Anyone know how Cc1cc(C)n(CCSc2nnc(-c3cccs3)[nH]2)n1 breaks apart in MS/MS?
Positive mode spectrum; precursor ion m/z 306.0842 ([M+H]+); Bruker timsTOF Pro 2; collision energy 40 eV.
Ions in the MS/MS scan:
108.9989=5%
110.0068=50%
123.0020=4%
123.0924=9%
151.0332=12%
152.0293=5%
153.9782=5%
155.0642=10%
166.9742=5%
181.9842=4%
184.0007=4%
210.0161=100%
CCS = 166.4
